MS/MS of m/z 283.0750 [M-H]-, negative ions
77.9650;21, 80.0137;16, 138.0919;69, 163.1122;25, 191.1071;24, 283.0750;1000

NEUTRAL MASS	284.0831
FORMULA	C12H16N2O4S
PRECURSOR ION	C12H15N2O4S-
FRAGMENTS	138.0919 C8H12NO-
RDBE	6
SMILES	O=C(NS(=O)(=O)Cc1ccon1)C1CC2CCC1C2
INSTRUMENT	Orbitrap ID-X
COLLISION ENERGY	NCE 20
